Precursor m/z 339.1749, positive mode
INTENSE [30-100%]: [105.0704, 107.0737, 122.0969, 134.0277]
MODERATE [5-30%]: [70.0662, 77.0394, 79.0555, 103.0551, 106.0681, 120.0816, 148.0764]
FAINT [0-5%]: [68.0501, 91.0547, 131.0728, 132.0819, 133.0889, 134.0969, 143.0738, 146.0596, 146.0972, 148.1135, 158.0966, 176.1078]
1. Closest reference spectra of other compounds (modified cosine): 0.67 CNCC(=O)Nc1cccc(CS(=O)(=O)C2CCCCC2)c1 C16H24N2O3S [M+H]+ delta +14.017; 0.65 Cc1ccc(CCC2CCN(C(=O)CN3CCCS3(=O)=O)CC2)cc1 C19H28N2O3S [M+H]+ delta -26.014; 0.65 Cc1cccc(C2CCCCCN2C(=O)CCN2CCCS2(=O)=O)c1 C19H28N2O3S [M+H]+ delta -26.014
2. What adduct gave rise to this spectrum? [M+H]+
3. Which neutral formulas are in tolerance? C25H22O (+1.7 ppm), C16H31ClO3S (-1.8 ppm), C17H26N2O3S (+3.6 ppm), C14H22N6O4 (-7.8 ppm); 41 CHNOPSFCl formulas within 10 ppm
4. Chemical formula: C17H26N2O3S
5. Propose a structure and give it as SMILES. Cc1ccc(C)c(N(C(=O)CCN2CCCS2(=O)=O)C(C)C)c1
6. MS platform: Bruker timsTOF Pro 2
7. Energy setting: 60 eV
